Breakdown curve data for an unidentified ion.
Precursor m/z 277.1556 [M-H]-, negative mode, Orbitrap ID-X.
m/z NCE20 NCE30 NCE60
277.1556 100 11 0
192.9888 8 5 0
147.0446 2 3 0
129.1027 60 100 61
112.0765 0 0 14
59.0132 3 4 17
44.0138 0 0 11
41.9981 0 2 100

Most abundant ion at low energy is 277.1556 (C15H21N2O3-); at high energy it is 41.9981 (CNO-).
{"fragments": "129.1027 C6H13N2O-, 112.0765 C6H10NO-, 59.0132 C2H3O2-, 44.0138 CH2NO-, 41.9981 CNO-", "formula": "C15H22N2O3", "smiles": "CCC(N)(CC)C(=O)NC(CC(=O)O)c1ccccc1"}
